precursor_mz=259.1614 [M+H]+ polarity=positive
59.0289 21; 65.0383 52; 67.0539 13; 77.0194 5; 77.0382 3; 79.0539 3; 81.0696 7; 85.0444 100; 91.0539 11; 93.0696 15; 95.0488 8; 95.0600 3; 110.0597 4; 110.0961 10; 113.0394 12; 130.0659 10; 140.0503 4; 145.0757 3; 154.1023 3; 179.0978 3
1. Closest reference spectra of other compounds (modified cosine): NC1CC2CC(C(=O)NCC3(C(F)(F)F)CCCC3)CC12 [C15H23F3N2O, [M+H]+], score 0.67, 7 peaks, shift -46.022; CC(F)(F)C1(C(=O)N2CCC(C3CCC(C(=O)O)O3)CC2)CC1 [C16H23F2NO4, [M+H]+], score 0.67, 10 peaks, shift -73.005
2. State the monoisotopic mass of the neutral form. 258.1544
3. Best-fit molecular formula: C13H20F2N2O
4. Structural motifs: amide, primary amine, pyrrolidine
5. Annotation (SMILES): C1CCC2(N)CN(C(=O)C3(C(C)(F)F)CC3)CC12
6. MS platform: Orbitrap ID-X
7. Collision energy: NCE 60
